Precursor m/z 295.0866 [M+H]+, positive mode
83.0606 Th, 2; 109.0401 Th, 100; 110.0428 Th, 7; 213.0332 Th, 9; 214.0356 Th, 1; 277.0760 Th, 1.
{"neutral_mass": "294.0787", "candidate_formulas": "C7H17F3N4OS2 (-0.9 ppm), C12H14N4O3S (+2.3 ppm), C10H11FN8S (-6.2 ppm); 47 CHNOPSFCl formulas within 10 ppm", "formula": "C12H14N4O3S", "groups": "ester, amide, methoxy, pyrazole, thiazole", "smiles": "CCc1nc(NC(=O)c2ccnn2C)sc1C(=O)OC", "name": "methyl 4-ethyl-2-(1-methyl-1H-pyrazole-5-amido)-1,3-thiazole-5-carboxylate", "instrument": "Bruker timsTOF Pro 2", "collision_energy": "40 eV", "ccs": "167.6"}
